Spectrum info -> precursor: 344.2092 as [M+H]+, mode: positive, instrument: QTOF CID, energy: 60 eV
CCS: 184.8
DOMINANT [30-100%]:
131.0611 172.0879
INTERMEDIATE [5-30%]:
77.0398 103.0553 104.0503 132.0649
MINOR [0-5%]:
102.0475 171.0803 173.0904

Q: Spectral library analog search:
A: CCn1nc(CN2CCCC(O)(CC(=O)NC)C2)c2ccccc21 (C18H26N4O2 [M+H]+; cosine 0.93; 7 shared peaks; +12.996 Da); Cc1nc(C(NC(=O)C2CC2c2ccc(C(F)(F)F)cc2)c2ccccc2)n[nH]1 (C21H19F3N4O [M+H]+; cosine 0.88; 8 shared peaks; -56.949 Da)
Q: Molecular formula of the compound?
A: C18H25N5O2
Q: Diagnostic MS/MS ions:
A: 77.0398 = phenyl
Q: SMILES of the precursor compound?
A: Cc1nc(C(NC(=O)CCNC(=O)C(C)(C)C)c2ccccc2)n[nH]1
Q: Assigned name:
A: 2,2-dimethyl-N-(2-{[(5-methyl-1H-1,2,4-triazol-3-yl)(phenyl)methyl]carbamoyl}ethyl)propanamide
